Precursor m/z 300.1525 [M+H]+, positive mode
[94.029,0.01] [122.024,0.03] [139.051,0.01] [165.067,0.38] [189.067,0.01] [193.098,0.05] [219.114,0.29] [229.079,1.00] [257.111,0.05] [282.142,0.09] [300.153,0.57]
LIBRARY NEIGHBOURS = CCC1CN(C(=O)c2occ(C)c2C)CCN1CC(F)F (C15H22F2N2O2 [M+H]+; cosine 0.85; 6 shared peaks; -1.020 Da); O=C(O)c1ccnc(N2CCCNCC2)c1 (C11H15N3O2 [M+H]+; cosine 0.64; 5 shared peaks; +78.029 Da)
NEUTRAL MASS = 299.1445
CANDIDATE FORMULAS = C14H19F2N3O2 (+2.3 ppm), C14H22FN3OS (-5.1 ppm), C11H26ClN3O2S (+6.0 ppm), C11H23F2N3O2S (-9.0 ppm); 24 CHNOPSFCl formulas within 10 ppm
FORMULA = C14H19F2N3O2
NEUTRAL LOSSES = H2O (water) to 282.142
SMILES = CCC1CN(C(=O)c2cccc(=O)[nH]2)CCN1CC(F)F
INSTRUMENT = Bruker timsTOF Pro 2
COLLISION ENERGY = 20 eV
CCS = 164.9
